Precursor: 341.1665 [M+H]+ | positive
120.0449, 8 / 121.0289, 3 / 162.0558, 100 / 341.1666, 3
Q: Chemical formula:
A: C20H21FN2O2
Q: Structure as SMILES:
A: c1cc(C(=O)N(CCc2cccc(F)c2)C2CC2)ccc1NC(C)=O
Q: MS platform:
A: Bruker timsTOF Pro 2
Q: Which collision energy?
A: 20 eV
Q: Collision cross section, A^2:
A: 180.0
